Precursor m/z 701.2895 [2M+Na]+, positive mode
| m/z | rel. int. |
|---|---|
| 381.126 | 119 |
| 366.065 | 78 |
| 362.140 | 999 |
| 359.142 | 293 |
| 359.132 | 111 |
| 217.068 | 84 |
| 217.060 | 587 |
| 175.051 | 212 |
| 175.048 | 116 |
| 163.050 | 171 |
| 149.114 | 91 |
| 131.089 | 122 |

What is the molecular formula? C17H25NO4S. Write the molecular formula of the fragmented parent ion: C34H50N2NaO8S2+. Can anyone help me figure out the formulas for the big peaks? 362.140 C17H25NNaO4S+. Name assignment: 3-ethyl-4-(4-ethyl-3-methanesulfonylbenzoyl)-3-methylmorpholine. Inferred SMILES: CCc1ccc(C(=O)N2CCOCC2(C)CC)cc1S(C)(=O)=O. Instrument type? Bruker timsTOF Pro 2. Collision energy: 60 eV. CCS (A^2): 259.5.
